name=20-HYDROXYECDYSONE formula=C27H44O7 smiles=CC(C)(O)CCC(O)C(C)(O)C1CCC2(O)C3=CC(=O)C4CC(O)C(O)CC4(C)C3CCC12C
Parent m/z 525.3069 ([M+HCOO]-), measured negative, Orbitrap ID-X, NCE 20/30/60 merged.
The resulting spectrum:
     peak      Mass      Int.
-----------------------------
        1   44.9978        52
        2   57.0343        11
        3   83.0499        55
        4   85.0291        12
        5  159.1024        81
        6  301.1801        10
        7  319.1898        26
        8  479.3001       100
        9  525.3062        47
